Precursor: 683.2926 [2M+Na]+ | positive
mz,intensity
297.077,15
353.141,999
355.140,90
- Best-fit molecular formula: C17H22N4OS
- MS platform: Bruker timsTOF Pro 2
- Which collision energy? 40 eV
- Collision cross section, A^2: 283.4
